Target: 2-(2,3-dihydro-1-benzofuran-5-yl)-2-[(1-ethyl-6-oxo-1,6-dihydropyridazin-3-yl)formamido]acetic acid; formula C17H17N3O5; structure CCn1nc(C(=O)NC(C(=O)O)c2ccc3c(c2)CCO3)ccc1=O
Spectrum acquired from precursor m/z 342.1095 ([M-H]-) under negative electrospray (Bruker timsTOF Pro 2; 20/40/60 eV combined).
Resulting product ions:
123.056:36 153.066:59 184.079:25 227.078:21 227.083:42 253.063:26 255.111:74 298.119:100
